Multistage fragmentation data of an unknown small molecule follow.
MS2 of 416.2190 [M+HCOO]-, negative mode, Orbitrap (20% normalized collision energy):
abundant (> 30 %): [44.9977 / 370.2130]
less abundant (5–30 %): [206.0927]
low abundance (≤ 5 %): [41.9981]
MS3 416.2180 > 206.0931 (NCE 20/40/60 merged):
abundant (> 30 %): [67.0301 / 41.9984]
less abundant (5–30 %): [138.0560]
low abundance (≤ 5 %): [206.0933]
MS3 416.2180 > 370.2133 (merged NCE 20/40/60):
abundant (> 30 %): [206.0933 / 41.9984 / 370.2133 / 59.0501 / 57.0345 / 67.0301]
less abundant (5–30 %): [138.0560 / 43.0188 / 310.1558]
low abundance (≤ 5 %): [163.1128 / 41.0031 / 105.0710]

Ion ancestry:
C22H30N3O5- -(C12H18O3)-> C10H12N3O2-
C22H30N3O5- -(CH2O2)-> C21H28N3O3-
{"formula": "C21H29N3O3", "smiles": "CC(C)OCc1ccccc1CC(=O)NC1CC(Cn2cccn2)CC1O"}
